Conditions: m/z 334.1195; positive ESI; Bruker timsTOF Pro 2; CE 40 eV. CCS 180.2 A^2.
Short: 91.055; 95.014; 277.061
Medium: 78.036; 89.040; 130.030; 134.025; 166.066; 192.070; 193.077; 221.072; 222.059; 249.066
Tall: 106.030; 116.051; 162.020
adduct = [M+H]+
formula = C19H15N3O3
fragments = 162.020 C8H4NO3+; 116.051 C8H6N+; 106.030 C6H4NO+
diagnostic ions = 91.055 = benzyl/tropylium
smiles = C=CCN(Cc1ccc(C#N)cc1)C(=O)c1ncoc1-c1ccco1
